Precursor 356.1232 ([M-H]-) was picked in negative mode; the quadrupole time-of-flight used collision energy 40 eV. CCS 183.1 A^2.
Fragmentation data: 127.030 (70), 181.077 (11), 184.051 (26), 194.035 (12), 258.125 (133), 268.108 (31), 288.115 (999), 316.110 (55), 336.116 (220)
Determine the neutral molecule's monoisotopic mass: 357.1300. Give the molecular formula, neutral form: C16H18F3N3O3. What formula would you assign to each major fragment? 336.116 C16H16F2N3O3-, 316.110 C16H15FN3O3-, 288.115 C15H15FN3O2-, 258.125 C14H16N3O2-, 127.030 C8H3N2-. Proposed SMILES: C1CCOC1CN(C)C(=O)c1ccc2c(c1)[nH]c(=O)n2CC(F)(F)F.
